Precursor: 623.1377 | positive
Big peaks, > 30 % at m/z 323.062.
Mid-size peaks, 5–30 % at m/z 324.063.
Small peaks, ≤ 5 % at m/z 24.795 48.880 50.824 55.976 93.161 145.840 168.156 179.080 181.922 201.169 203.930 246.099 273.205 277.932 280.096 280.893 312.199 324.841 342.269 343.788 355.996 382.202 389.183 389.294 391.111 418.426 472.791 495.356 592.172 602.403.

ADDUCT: [2M+Na]+
FORMULA: C13H14F2N2O2S
GROUPS: methoxy, benzene ring, pyrazole, aryl fluoride
SMILES: COCCS(=O)Cc1ccn(-c2ccc(F)cc2F)n1
INSTRUMENT: Bruker timsTOF Pro 2
COLLISION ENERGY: stepped 20/40/60 eV
CCS: 222.5
